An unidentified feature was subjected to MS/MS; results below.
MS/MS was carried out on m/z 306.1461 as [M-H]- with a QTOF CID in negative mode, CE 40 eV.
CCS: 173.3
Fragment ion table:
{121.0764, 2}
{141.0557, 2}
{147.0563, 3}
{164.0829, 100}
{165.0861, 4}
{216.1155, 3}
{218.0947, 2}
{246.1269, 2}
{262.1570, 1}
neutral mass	307.1532
precursor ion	C15H20N3O4-
fragments	216.1155 C12H14N3O-; 164.0829 C8H10N3O-; 147.0563 C8H7N2O-
formula	C15H21N3O4
rdbe	7
groups	carboxylic acid, amide, imidazole
smiles	Cn1cncc1C1CC1C(=O)NC1(CC(=O)O)CCCOC1
